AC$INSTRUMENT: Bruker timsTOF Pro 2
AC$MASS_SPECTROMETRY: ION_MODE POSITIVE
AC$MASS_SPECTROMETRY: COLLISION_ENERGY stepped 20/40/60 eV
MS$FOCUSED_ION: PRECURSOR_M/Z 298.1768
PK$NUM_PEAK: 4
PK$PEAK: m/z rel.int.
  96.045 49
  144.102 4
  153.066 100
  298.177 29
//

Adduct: [M+H]+
Neutral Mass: 297.1689
Formula: C14H23N3O4
Fragments: 153.066 C7H9N2O2+; 144.102 C7H14NO2+; 96.045 C5H6NO+
Smiles: COCC1CC(OC)CN1Cc1cn(C)c(=O)n(C)c1=O
